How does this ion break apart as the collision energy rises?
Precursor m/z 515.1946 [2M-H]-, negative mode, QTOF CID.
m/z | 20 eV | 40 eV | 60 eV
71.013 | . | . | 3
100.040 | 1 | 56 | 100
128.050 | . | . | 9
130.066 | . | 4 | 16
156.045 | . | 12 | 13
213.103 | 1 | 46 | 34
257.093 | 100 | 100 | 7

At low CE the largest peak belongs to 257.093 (C14H13N2O3-); by high CE, 100.040 (C4H6NO2-) is largest.
{"fragments": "257.093 C14H13N2O3-, 213.103 C13H13N2O-, 156.045 C10H6NO-, 130.066 C9H8N-, 100.040 C4H6NO2-", "formula": "C14H14N2O3", "smiles": "O=C(O)C1CN(C(=O)Cc2c[nH]c3ccccc23)C1", "name": "1-[2-(1H-indol-3-yl)acetyl]azetidine-3-carboxylic acid"}
